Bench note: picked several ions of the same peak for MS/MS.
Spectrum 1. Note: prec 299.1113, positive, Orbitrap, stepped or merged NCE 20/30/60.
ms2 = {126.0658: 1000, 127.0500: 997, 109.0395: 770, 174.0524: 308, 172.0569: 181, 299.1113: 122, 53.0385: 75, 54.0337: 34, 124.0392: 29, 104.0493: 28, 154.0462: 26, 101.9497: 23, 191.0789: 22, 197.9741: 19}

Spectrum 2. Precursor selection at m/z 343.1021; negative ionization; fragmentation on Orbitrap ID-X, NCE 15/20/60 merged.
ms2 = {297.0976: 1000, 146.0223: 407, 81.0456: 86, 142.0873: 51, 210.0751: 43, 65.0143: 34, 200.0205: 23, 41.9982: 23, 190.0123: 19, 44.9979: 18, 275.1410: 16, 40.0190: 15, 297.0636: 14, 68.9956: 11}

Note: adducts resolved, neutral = 298.1040 from 299.1113 as [M+H]+, 298.1039 from 343.1021 as [M+HCOO]-.
{"formula": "C13H13F3N4O", "fragments": "from the [M+HCOO]- precursor, 297.0976 C13H12F3N4O-; 146.0223 C6H3F3N-; 81.0456 C4H5N2-; 65.0143 C3HN2-", "smiles": "Cc1cc(C(=O)NC(C)c2ccc(C(F)(F)F)nc2)n[nH]1"}
